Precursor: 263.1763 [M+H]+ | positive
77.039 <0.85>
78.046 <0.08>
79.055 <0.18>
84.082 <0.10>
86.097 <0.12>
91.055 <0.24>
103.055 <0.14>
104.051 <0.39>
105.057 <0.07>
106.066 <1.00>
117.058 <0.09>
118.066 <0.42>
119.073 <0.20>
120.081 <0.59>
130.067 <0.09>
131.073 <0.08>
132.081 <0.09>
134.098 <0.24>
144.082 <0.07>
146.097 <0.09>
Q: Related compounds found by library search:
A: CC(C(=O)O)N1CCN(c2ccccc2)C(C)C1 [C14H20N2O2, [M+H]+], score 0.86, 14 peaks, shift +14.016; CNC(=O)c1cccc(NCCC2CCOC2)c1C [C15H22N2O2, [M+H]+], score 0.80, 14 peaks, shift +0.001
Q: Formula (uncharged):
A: C15H22N2O2
Q: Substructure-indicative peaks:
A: 77.039 = phenyl
Q: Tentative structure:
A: CCC(C(=O)O)N1CCCN(c2ccccc2)CC1
Q: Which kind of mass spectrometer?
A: Bruker timsTOF Pro 2
Q: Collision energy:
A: 60 eV
